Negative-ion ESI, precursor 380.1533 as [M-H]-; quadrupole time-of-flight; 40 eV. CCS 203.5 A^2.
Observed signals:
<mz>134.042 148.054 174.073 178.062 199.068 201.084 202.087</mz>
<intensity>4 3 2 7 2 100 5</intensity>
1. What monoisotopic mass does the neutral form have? 381.1601
2. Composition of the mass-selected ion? C20H19FN5O2-
3. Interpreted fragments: 201.084 C12H10FN2-, 178.062 C8H8N3O2-
4. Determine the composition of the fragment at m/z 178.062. C8H8N3O2-
5. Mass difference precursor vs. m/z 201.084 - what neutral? C8H9N3O2
6. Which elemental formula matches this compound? C20H20FN5O2
7. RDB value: 13
8. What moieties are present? amide; benzene ring; pyrazole; aryl fluoride
9. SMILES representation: N(C(=O)c1nn(-c2cccc(F)c2)c2c1CCC2)c1cc(C2CCCO2)n[nH]1
